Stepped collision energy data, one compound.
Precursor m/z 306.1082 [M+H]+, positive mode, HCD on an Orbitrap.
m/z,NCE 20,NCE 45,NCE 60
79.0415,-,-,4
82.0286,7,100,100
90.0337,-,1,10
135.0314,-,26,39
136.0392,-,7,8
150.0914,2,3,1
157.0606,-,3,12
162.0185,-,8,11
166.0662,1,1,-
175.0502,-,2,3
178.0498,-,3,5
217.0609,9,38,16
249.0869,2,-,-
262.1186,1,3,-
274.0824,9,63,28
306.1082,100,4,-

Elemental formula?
C14H15N3O5
Proposed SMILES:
COC(=O)Nc1cccc(Oc2cc(=O)n(C)c(=O)n2C)c1
Exam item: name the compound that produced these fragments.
methyl 3-[(1,3-dimethyl-2,6-dioxo-1,2,3,6-tetrahydro-4-pyrimidinyl)oxy]phenylcarbamate
